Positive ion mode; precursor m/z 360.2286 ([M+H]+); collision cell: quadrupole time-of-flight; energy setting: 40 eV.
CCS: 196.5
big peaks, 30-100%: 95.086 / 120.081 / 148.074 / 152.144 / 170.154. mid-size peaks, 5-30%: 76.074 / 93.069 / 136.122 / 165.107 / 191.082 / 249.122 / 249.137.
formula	C20H29N3O3
smiles	CNC(=O)c1ccc(CNC(=O)N2CC(C)OC3(CCCCC3)C2)cc1
